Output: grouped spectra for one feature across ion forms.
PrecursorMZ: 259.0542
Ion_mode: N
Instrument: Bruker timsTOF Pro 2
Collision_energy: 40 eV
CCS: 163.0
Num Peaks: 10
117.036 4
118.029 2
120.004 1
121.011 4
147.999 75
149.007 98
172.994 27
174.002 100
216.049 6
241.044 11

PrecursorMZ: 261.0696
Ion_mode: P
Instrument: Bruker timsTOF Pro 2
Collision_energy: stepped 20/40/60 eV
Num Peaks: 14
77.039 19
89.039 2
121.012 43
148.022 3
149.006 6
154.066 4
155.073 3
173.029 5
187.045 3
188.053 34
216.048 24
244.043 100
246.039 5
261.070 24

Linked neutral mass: 260.0615 from 259.0542 as [M-H]-, 260.0623 from 261.0696 as [M+H]+
{"formula": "C13H12N2O2S", "fragments": "from the [M-H]- precursor, 241.044 C13H9N2OS-; 216.049 C12H10NOS-; 174.002 C9H4NOS-; 172.994 C9H3NOS-", "smiles": "NC(=O)c1cc(-c2csc(C3CC3)n2)ccc1O"}
